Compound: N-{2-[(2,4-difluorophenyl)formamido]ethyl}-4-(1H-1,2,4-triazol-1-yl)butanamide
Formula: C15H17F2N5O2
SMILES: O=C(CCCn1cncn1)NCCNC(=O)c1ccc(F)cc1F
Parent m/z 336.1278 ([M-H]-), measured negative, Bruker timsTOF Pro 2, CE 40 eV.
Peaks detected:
strong (>30%): 68.025 93.015 113.021
weak (<5%): 179.061 179.065
Ion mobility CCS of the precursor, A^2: 174.9
